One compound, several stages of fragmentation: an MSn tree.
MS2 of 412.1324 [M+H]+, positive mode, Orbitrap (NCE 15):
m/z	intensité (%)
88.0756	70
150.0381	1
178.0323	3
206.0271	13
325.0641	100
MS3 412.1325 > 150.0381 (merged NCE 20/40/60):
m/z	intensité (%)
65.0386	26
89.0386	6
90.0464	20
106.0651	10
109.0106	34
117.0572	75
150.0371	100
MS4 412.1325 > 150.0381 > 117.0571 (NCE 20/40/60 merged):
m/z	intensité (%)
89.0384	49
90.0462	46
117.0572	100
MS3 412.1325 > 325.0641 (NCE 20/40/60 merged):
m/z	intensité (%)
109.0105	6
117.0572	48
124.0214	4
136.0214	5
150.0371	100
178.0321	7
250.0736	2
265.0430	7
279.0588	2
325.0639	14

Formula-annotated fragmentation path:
C21H22N3O4S+ -(C13H14N2O4)-> C8H8NS+ -(HS)-> C8H7N+
C21H22N3O4S+ -(C4H9NO)-> C17H13N2O3S+
Formula	C21H21N3O4S
Smiles	O=C(CN1C(=O)CSc2ccccc21)Nc1ccccc1C(=O)N1CCOCC1
